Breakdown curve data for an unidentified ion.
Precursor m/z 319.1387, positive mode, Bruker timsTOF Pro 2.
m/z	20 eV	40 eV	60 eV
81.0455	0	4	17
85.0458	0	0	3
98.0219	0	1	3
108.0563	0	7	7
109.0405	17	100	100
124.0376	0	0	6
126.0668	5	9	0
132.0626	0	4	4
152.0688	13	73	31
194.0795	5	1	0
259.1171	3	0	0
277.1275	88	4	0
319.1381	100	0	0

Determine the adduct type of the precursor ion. [M+H]+
Provide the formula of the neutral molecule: C13H17F3N4O2
Annotated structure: CC(=O)N1CC(NC(=O)c2c[nH]c(C)n2)CCC1C(F)(F)F
Q: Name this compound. N-[1-acetyl-6-(trifluoromethyl)piperidin-3-yl]-2-methyl-1H-imidazole-4-carboxamide
